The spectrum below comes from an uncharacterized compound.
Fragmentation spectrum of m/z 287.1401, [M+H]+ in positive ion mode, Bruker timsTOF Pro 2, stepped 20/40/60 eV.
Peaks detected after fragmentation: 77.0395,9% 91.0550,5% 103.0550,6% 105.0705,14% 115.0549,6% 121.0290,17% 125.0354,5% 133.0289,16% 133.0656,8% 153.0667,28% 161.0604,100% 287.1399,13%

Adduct [M+H]+ -> M = 287.1401 - 1.0073 = 286.1328 Da
How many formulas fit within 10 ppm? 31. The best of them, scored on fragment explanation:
C9H18N8OS +1.4 ppm, 98%
C16H18N2O3 +3.8 ppm, 100%
C11H19ClN6O +6.8 ppm, 97%
C10H19N6O2P +7.4 ppm, 100%
C9H15FN8O2 +9.2 ppm, 100%
Result: C16H18N2O3 (+3.8 ppm, RDBE 9). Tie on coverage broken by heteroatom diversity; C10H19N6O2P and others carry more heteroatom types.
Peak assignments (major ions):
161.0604 C10H9O2+, loss of C6H10N2O
153.0667 C7H9N2O2+, loss of C9H10O
133.0656 C9H9O+, loss of C7H10N2O2
133.0289 C8H5O2+, loss of C8H14N2O
121.0290 C7H5O2+, loss of C9H14N2O
105.0705 C8H9+, loss of C8H10N2O3
77.0395 C6H5+, loss of C10H14N2O3; phenyl
These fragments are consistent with 2-{3-hydroxy-1-[2-(prop-2-en-1-yloxy)benzoyl]pyrrolidin-3-yl}acetonitrile, C16H18N2O3 (C=CCOc1ccccc1C(=O)N1CCC(O)(CC#N)C1).
